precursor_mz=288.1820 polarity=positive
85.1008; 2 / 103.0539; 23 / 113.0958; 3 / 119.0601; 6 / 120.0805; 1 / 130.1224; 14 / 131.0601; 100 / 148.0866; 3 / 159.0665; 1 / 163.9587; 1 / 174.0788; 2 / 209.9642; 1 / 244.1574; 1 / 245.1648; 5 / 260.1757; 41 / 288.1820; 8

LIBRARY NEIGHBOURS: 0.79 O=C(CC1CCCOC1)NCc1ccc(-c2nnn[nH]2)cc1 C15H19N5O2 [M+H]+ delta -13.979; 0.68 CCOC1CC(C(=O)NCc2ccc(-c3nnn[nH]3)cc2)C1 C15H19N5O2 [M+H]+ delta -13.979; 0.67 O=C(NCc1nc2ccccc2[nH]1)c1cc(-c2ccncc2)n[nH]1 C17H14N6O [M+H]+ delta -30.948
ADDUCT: [M+H]+
CANDIDATE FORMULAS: C15H21N5O (+0.4 ppm), C7H23ClFN9 (-0.6 ppm), C10H21F4N5 (+4.9 ppm); 5 CHNOPSFCl formulas within 5 ppm
FORMULA: C15H21N5O
RDBE: 8
SMILES: CCCC(C)CC(=O)NCc1ccc(-c2nn[nH]n2)cc1
INSTRUMENT: Orbitrap ID-X
COLLISION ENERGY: NCE 20
